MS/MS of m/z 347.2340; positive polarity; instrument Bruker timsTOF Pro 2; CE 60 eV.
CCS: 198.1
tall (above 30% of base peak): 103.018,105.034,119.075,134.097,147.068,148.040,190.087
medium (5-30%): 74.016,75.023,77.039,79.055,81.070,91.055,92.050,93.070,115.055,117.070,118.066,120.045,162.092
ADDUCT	[M+H]+
CANDIDATE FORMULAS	C18H35O4P (-1.7 ppm), C19H35ClO3 (-2.2 ppm), C20H30N2O3 (+3.1 ppm), C18H27FN6 (-4.0 ppm), C25H30O (-8.5 ppm); 19 CHNOPSFCl formulas within 10 ppm
FORMULA	C20H30N2O3
FRAGMENTS	190.087 C11H12NO2+, 148.040 C8H6NO2+, 147.068 C9H9NO+, 134.097 C9H12N+, 119.075 C8H9N+, 105.034 C7H5O+, 103.018 C7H3O+, 75.023 C6H3+
NAME	N1-{[(2S,3R)-2-tert-butyloxolan-3-yl]methyl}-N4-(propan-2-yl)benzene-1,4-dicarboxamide
SMILES	C(C)(C)(C)C1OCCC1CNC(=O)c1ccc(C(=O)NC(C)C)cc1
